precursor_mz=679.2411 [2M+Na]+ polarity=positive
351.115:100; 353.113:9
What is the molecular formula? C15H21FN2O3S
Instrument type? Bruker timsTOF Pro 2
Which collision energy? 60 eV
Collision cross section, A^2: 257.9
